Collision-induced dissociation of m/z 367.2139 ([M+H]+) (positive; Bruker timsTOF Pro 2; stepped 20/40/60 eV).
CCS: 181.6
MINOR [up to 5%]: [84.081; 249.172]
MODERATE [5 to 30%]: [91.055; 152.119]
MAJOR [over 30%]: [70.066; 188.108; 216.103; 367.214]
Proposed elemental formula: C21H26N4O2
Top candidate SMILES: O=C(C1CCCN1C(=O)Cc1ccccc1)N1CCC(n2cccn2)CC1
Common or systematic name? 2-phenyl-1-{2-[4-(1H-pyrazol-1-yl)piperidine-1-carbonyl]pyrrolidin-1-yl}ethan-1-one
